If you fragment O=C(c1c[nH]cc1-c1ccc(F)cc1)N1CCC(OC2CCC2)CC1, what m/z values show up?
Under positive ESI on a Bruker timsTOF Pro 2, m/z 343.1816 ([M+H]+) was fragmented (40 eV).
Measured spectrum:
84.0812	13	C5H10N+
133.0454	5
156.1390	8	C9H18NO+
160.0562	13	C10H7FN+
188.0513	100	C11H7FNO+
Collision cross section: 183.7
